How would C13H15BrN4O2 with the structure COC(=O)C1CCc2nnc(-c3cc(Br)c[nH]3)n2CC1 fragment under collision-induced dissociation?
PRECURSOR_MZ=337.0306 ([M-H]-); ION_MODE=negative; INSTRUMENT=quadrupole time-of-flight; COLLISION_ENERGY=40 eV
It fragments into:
78.9199/16 = Br-
168.9410/23
170.9565/2
210.9623/3 = C6H4BrN4-
223.9705/3
224.9789/100 = C7H6BrN4-
236.9784/11 = C8H6BrN4-
249.9859/4
250.9937/44 = C9H8BrN4-
262.9955/14 = C10H8BrN4-
277.0095/14 = C11H10BrN4-
278.9903/30 = C10H8BrN4O-
286.9948/2 = C12H8BrN4-
305.0060/65 = C12H10BrN4O-
337.0325/10 = C13H14BrN4O2-
